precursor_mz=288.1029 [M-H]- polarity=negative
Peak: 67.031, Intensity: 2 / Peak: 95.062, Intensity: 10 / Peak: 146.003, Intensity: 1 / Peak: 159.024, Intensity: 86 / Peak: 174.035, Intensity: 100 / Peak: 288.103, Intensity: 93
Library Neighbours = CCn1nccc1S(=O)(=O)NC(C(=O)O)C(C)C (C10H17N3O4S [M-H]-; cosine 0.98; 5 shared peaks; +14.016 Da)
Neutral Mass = 289.1096
Formula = C11H19N3O4S
Precursor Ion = C11H18N3O4S-
Fragments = 174.035 C5H8N3O2S-, 159.024 C5H7N2O2S-, 95.062 C5H7N2-
Smiles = CCn1nccc1S(=O)(=O)NC(CC(C)C)C(=O)O
Instrument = Bruker timsTOF Pro 2
Collision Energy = 20 eV
Ccs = 160.2
